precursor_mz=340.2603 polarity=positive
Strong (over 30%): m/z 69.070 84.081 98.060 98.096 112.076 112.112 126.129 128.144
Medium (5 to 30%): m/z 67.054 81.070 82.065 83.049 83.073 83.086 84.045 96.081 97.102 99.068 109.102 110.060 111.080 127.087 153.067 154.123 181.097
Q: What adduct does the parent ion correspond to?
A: [M+H]+
Q: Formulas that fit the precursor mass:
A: C18H33N3O3 (+2.5 ppm), C16H30FN7 (-4.9 ppm), C13H34ClN7O (+5.0 ppm), C18H36ClF2N (+7.6 ppm); 13 CHNOPSFCl formulas within 10 ppm
Q: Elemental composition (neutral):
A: C18H33N3O3
Q: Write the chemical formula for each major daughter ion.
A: 112.076 C6H10NO+, 84.081 C5H10N+, 69.070 C5H9+
Q: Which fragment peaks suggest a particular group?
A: 84.081 = tetrahydropyridinium (piperidine type)
Q: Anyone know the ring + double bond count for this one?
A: 4
Q: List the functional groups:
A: amide; methoxy; urea; piperidine
Q: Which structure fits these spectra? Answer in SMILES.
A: COCCC(=O)N1CCC(NC(=O)N2CCC(C)CC(C)C2)CC1
Q: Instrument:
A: Bruker timsTOF Pro 2
Q: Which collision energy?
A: 60 eV
Q: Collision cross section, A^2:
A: 183.6
